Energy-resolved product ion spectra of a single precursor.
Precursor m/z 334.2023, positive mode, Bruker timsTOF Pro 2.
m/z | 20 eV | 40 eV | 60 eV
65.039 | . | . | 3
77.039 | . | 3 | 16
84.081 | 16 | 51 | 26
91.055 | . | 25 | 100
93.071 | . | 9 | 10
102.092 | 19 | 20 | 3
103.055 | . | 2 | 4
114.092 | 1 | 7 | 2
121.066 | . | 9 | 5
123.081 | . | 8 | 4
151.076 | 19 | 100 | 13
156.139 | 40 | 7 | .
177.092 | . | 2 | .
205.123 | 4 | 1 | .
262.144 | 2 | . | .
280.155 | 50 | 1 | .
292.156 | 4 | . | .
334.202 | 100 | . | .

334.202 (C19H28NO4+) rules the low-energy spectrum, and 91.055 (C7H7+) rules the high-energy one.
Precursor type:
[M+H]+
Annotate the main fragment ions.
280.155 C15H22NO4+, 156.139 C9H18NO+, 151.076 C9H11O2+, 102.092 C5H12NO+, 93.071 C7H9+, 91.055 C7H7+, 84.081 C5H10N+, 77.039 C6H5+
Composition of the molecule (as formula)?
C19H27NO4
Proposed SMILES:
COc1cccc(OC)c1CC(=O)N1CCCC(OCC2CC2)C1
